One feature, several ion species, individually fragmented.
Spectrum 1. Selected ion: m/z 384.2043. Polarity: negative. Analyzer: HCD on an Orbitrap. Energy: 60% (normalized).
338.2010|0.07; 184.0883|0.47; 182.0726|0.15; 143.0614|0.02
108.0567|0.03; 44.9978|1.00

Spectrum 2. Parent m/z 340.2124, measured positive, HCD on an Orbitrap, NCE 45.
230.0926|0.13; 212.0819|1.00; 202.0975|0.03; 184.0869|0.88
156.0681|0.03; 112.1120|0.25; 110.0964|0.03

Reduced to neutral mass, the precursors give 339.2061 from 384.2043 as [M+HCOO]-; 339.2051 from 340.2124 as [M+H]+.
Q: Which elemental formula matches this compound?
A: C19H25N5O
Q: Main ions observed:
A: from the [M+HCOO]- precursor, 184.0883 C11H10N3-; 182.0726 C11H8N3-; 108.0567 C5H6N3-
Q: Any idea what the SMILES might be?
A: Cc1ccc(Nc2cccc(C(=O)NCC3(C)CCNCC3)c2)nn1
Q: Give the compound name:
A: N-[(4-methylpiperidin-4-yl)methyl]-3-[(6-methylpyridazin-3-yl)amino]benzamide
